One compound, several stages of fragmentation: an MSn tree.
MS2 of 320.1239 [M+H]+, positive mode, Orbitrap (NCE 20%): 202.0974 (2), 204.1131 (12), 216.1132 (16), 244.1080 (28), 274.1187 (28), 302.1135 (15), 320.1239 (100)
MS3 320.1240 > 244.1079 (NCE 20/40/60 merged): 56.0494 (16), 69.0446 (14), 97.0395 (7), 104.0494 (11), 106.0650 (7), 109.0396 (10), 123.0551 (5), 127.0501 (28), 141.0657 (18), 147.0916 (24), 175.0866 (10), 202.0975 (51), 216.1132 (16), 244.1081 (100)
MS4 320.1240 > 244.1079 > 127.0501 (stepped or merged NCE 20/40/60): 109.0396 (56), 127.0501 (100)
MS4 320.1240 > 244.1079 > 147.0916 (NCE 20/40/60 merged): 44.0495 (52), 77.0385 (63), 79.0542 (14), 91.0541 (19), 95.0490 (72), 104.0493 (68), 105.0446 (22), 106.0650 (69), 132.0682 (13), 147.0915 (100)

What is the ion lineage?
C15H18N3O5+ -(C2H4O3)-> C13H14N3O2+ -(C4H3NO2)-> C9H11N2+
formula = C15H17N3O5
smiles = Cc1c(NC(=O)COCC(=O)O)c(=O)n(-c2ccccc2)n1C
